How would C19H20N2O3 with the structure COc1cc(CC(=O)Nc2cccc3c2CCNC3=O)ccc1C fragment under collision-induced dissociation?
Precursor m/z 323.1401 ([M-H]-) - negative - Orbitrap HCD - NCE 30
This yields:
strong (>30%): 187.0514
medium (5-30%): 135.0815 161.0604 161.0724 323.1418
